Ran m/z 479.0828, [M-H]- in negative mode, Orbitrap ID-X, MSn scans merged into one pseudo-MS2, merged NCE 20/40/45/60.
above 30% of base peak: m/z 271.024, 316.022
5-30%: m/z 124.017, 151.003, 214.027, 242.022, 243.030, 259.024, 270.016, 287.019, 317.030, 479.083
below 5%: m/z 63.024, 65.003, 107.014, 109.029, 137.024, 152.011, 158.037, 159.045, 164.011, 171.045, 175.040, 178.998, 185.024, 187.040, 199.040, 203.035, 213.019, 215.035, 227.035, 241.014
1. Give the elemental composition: C21H20O13
2. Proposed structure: O=c1c(OC2OC(CO)C(O)C(O)C2O)c(-c2cc(O)c(O)c(O)c2)oc2cc(O)cc(O)c12
3. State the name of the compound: myricetin-3-O-hexoside
4. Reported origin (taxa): Betula pubescens, Betula pendula, Vitis vinifera, among others
